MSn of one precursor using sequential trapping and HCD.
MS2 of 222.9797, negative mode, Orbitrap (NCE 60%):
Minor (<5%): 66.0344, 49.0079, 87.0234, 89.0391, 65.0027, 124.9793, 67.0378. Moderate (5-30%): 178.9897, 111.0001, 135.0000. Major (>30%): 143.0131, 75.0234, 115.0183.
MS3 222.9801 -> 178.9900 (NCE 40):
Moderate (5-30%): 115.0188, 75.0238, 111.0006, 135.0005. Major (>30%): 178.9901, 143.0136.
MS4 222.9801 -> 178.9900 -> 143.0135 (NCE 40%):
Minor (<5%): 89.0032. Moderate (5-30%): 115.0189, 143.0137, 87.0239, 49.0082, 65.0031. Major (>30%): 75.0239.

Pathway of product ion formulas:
C10H4ClO4- -(CO2)-> C9H4ClO2- -(ClH)-> C9H3O2-
adduct	[M-H]-
formula	C10H5ClO4
smiles	O=C(O)c1cc(=O)c2ccc(Cl)cc2o1
